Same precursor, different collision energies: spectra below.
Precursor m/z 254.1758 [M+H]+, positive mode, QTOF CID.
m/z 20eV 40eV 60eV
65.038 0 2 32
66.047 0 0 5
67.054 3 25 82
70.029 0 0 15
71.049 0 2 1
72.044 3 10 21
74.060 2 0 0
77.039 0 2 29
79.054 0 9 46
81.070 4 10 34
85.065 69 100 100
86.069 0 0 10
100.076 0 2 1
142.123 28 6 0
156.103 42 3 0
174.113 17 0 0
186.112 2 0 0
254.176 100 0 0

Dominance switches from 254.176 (C14H24NO3+) to 85.065 (C5H9O+) across the collision energy range.
Formula	C14H23NO3
Smiles	O=C(C1CCCCO1)N1CCOCC1C1CCC1
